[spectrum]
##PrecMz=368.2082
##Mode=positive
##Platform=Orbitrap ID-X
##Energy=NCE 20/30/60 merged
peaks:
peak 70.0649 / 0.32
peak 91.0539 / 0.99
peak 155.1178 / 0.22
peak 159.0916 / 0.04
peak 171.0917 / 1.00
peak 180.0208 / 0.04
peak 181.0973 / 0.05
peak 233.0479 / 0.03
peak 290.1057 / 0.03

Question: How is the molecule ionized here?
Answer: [M+H]+
Question: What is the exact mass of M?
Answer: 367.2008
Question: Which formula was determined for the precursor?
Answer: C20H26N5O2+
Question: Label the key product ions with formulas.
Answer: 171.0917 C11H11N2+, 91.0539 C7H7+, 70.0649 C4H8N+
Question: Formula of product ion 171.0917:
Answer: C11H11N2+
Question: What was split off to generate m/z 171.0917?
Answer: C9H15N3O2
Question: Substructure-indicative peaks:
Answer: 91.0539 = benzyl/tropylium; 70.0649 = pyrrolinium (proline/pyrrolidine immonium)
Question: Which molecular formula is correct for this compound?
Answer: C20H25N5O2
Question: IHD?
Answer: 11
Question: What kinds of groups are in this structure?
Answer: amide, urea, benzene ring, pyrrolidine, pyrazole
Question: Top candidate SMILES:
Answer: O=C(NC1CC1)C1CCCN1C(=O)NCc1cnn(Cc2ccccc2)c1
